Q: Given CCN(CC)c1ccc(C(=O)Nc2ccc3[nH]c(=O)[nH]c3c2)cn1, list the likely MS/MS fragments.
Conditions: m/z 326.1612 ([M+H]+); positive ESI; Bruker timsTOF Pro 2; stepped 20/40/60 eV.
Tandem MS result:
# over 30%
149.072 326.163
# 5 to 30%
121.041 270.099 298.131
# up to 5%
93.046 94.065 148.052 253.073
CCS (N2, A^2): 188.8
